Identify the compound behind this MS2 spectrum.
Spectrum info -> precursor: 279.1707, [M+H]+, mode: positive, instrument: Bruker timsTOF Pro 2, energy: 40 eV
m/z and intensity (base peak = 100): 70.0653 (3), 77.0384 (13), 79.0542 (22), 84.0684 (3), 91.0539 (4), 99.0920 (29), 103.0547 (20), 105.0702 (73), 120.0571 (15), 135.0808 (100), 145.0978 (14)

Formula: C15H22N2O3
Smiles: COc1cccc(C(C)N2CCN(CC(=O)O)CC2)c1
